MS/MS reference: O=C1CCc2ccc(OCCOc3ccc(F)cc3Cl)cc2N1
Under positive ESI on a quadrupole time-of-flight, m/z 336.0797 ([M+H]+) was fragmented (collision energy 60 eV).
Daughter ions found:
m/z,intensità,assegnazione
80.0502,3,
89.0386,3,C7H5+
91.0552,8,
93.0579,6,C6H7N+
106.0659,11,
107.0740,4,
109.0456,4,C7H6F+
110.0595,3,
116.0499,9,C8H6N+
117.0575,3,C8H7N+
118.0654,5,C8H8N+
120.0565,4,
122.0615,4,
134.0606,100,C8H8NO+
135.0679,67,C8H9NO+
146.0606,4,C9H8NO+
147.0026,3,C6H5ClFO+
148.0418,3,
162.0560,19,
163.0633,22,C9H9NO2+
Ion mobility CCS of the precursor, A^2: 243.5
